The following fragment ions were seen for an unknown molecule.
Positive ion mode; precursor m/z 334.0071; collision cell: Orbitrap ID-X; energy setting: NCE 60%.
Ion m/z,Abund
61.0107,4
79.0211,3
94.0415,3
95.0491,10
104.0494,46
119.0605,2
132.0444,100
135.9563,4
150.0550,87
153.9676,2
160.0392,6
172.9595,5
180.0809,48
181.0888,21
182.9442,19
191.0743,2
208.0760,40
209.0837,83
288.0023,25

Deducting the [M+H]+ adduct from the precursor gives 334.0071 - 1.0073 = 332.9998 Da.
Elemental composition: C15H12BrNO3, -0.7 ppm, RDBE 10.
Major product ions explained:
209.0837 C14H11NO+, loss of CH2BrO2
180.0809 C13H10N+, loss of C2H3BrO3
150.0550 C8H8NO2+, loss of C7H5BrO
132.0444 C8H6NO+, loss of C7H7BrO2
104.0494 C7H6N+, loss of C8H7BrO3
Cleaved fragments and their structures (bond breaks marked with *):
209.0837 *Cc1cccc(C(=O)c2ccc(*)cc2)c1N
150.0550 *c1cccc(CC(=O)O)c1N
104.0494 *Cc1cccc(*)c1N
Molecule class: Benzophenones
Compound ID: Bromfenac; molecular formula C15H12BrNO3; SMILES Nc1c(CC(=O)O)cccc1C(=O)c1ccc(Br)cc1
